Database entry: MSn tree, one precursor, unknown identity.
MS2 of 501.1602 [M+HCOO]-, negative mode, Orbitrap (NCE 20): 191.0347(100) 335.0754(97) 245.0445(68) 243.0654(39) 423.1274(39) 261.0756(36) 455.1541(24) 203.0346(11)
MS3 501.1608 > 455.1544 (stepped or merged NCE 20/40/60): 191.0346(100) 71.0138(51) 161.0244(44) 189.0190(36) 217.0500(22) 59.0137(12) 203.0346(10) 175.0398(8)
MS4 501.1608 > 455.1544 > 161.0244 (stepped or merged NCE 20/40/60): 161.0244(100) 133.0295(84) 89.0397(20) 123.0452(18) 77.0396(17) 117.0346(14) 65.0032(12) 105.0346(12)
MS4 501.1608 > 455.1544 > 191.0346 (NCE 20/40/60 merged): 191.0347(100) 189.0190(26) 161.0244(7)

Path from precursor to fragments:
C22H29O13- -(CH2O2)-> C21H27O11- -(C12H22O8)-> C9H5O3-
{"formula": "C21H28O11", "smiles": "C(O)C1OC(OC(c2cc3ccc(=O)oc3cc2OC)C(O)C(C)(C)O)C(O)C(O)C1O"}
